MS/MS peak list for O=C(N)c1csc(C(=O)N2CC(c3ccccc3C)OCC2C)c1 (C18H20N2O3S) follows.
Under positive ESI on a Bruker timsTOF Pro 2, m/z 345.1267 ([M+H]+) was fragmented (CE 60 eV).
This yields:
153.996/100 110.990/79 171.027/54 185.042/50 135.986/47 184.035/42 120.008/27 82.995/25
CCS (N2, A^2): 174.7
